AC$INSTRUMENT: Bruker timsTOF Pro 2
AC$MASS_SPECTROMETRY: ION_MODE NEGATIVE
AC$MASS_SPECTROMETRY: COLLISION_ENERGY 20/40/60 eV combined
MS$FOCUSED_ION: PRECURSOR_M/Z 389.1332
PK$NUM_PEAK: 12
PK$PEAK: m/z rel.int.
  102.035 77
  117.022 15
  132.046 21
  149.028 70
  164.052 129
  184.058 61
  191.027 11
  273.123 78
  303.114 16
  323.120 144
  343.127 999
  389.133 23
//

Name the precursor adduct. [M+HCOO]-
Neutral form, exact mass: 344.1348
MS2 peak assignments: 343.127 C16H18F3N2O3-; 323.120 C16H17F2N2O3-; 273.123 C15H17N2O3-; 184.058 C9H8F2NO-; 164.052 C9H7FNO-; 102.035 C7H4N-
What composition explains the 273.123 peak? C15H17N2O3-
Q: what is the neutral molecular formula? C16H19F3N2O3
Calc. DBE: 7
Present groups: methoxy; urea; benzene ring; trifluoromethyl
Structure, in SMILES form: COc1ccc(C(NC(=O)NC2CC3CCC2O3)C(F)(F)F)cc1
